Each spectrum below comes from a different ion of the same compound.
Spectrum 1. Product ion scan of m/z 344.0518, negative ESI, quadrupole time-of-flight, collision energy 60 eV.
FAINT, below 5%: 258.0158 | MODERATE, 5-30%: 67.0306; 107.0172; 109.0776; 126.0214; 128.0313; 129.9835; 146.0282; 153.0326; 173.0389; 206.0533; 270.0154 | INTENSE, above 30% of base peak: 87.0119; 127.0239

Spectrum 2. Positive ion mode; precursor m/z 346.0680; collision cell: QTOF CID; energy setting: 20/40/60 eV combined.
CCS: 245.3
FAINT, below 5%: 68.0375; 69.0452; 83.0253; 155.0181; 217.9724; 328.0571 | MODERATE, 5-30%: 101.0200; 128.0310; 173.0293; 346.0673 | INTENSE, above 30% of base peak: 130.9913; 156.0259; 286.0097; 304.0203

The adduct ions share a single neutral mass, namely 345.0591 from 344.0518 as [M-H]-, 345.0607 from 346.0680 as [M+H]+.
1. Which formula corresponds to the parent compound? C13H13F2N3O4S
2. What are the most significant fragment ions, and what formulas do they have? from the [M-H]- precursor, 270.0154 C10H6F2N3O2S-; 173.0389 C6H9N2O2S-; 128.0313 C6H4F2N-; 109.0776 C6H9N2-; 67.0306 C3H3N2-
3. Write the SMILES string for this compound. C(C)(C)n1cc(S(=O)(=O)Nc2cc(F)c(C(=O)O)c(F)c2)cn1
4. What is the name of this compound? 2,6-difluoro-4-[1-(propan-2-yl)-1H-pyrazole-4-sulfonamido]benzoic acid
